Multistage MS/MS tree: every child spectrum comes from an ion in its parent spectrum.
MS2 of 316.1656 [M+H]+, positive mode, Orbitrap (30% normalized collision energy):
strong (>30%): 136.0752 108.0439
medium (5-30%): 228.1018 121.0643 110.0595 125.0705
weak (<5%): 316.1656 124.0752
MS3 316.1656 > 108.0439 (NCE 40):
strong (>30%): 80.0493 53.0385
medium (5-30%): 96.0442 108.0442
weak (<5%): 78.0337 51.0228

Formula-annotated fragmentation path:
C17H22N3O3+ -(C11H16N2O2)-> C6H6NO+
Q: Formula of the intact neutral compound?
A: C17H21N3O3
Q: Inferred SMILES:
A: CCOc1ncccc1CNC(=O)NCc1cccc(OC)c1
Q: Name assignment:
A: 3-[(2-ETHOXYPYRIDIN-3-YL)METHYL]-1-[(3-METHOXYPHENYL)METHYL]UREA
